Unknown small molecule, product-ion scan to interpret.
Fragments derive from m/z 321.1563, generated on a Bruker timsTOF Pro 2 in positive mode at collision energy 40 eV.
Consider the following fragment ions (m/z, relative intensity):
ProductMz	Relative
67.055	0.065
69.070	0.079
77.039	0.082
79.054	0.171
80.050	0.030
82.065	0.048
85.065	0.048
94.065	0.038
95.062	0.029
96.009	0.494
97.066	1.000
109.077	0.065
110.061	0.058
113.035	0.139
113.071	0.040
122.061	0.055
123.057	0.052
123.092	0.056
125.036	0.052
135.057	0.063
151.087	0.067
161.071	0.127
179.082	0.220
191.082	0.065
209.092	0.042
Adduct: [M+H]+
Fragments: 179.082 C9H11N2O2+, 161.071 C9H9N2O+, 113.035 C4H5N2O2+, 97.066 C6H9O+, 96.009 C4H2NO2+, 79.054 C6H7+, 77.039 C6H5+, 69.070 C5H9+
Formula: C15H20N4O4
Rdbe: 8
Smiles: CC(C)c1noc(C(NC(=O)c2ccon2)C2CCOCC2)n1
